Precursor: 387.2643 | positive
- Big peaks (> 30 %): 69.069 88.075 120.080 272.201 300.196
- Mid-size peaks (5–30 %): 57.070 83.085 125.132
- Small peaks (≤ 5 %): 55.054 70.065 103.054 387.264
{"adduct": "[M+H]+", "formula": "C23H34N2O3", "fragments": "300.196 C19H26NO2+; 272.201 C18H26NO+; 120.080 C8H10N+; 88.075 C4H10NO+; 69.069 C5H9+", "smiles": "CC(C)C1CCC(C(=O)NC(Cc2ccccc2)C(=O)N2CCOCC2)CC1", "instrument": "Orbitrap ID-X", "collision_energy": "stepped or merged NCE 15/20/60"}
